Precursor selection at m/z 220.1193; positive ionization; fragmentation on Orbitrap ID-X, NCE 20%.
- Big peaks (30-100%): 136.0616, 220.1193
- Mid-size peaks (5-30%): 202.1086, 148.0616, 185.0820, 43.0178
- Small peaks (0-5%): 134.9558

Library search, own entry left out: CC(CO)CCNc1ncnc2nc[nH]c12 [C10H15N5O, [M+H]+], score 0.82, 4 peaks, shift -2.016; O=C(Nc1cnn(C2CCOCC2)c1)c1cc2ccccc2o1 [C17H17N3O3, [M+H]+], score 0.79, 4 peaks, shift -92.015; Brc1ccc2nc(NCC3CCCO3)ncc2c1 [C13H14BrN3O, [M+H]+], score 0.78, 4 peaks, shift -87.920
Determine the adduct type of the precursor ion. [M+H]+
State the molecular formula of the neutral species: C10H13N5O
Annotate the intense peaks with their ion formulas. 202.1086 C10H12N5+; 185.0820 C10H9N4+; 148.0616 C6H6N5+; 136.0616 C5H6N5+
Name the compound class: Organoheterocyclic compounds / Imidazopyrimidines
Origin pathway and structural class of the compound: Alkaloids / Pseudoalkaloids / Purine alkaloids
Structural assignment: CC(=CCNc1ncnc2nc[nH]c12)CO
Name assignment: trans-Zeatin
